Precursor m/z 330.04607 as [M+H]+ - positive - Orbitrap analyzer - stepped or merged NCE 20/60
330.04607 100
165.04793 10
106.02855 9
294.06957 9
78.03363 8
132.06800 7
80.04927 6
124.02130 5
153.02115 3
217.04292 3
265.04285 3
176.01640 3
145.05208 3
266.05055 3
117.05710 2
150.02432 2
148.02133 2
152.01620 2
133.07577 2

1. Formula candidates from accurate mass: C16H12ClN3OS (-0.5 ppm), C10H11ClF3N3O4 (-0.7 ppm), C9H12FNO11 (-2.0 ppm), C10H14Cl2F5NO (+4.7 ppm); 41 CHNOPSFCl formulas within 5 ppm
2. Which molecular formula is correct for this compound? C16H12ClN3OS
3. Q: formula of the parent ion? C16H13ClN3OS+
4. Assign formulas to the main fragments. 294.06957 C16H12N3OS+; 265.04285 C15H9N2OS+; 217.04292 C11H9N2OS+; 106.02855 C6H4NO+; 80.04927 C5H6N+; 78.03363 C5H4N+
5. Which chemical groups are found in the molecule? ketone; aniline nitrogen; benzene ring; pyridine; thiazole; aryl chloride
6. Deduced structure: Cc1nc(Nc2ccc(Cl)cc2)sc1C(=O)c1ccncc1
7. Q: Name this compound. [2-(4-chloroanilino)-4-methyl-1,3-thiazol-5-yl](4-pyridinyl)methanone
